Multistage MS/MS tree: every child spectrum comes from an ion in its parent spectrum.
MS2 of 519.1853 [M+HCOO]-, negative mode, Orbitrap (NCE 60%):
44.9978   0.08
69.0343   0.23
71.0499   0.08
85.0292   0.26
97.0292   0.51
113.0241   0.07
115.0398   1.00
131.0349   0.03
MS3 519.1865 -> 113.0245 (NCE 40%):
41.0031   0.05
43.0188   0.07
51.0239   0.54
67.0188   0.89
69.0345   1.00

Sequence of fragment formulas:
C26H31O11- -(C21H26O8)-> C5H5O3-
1. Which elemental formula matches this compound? C25H30O9
2. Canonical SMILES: C=C1CC(OC(=O)C(=CCO)COC(=O)C(C)=CCO)C2C(=C)C(=O)OC2C2C(C)C(=O)CC12
